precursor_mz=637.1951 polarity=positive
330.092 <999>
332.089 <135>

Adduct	[2M+Na]+
Formula	C11H21N3O3S2
Instrument	Bruker timsTOF Pro 2
Collision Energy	stepped 20/40/60 eV
Ccs	236.4
